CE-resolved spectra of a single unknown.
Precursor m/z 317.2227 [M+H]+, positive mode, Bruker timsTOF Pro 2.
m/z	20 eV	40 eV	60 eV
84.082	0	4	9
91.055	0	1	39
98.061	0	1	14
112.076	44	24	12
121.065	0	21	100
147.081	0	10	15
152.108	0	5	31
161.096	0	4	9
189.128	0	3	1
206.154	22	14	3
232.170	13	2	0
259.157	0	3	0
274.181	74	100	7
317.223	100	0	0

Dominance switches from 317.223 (C19H29N2O2+) to 121.065 (C8H9O+) across the collision energy range.
1. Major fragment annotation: 274.181 C17H24NO2+, 232.170 C15H22NO+, 206.154 C13H20NO+, 152.108 C9H14NO+, 147.081 C10H11O+, 121.065 C8H9O+, 112.076 C6H10NO+, 98.061 C5H8NO+
2. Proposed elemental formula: C19H28N2O2
3. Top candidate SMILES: COc1cccc(CC2CCN(C(=O)C3CCNC3C)CC2)c1
4. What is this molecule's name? 4-[(3-methoxyphenyl)methyl]-1-(2-methylpyrrolidine-3-carbonyl)piperidine
